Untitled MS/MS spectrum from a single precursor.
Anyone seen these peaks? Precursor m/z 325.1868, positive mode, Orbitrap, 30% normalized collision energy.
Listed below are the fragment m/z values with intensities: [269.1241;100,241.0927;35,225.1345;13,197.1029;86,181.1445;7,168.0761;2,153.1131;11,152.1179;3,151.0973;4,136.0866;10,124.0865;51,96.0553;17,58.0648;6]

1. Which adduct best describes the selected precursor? [M+H]+
2. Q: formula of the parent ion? C15H25N4O4+
3. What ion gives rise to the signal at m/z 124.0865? C6H10N3+
4. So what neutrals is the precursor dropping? C4H8 (butene) to 269.1241
5. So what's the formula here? C15H24N4O4
6. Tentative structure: CCOC(=O)n1nc(N)c2c1C(C)(C)N(C(=O)OC(C)(C)C)C2
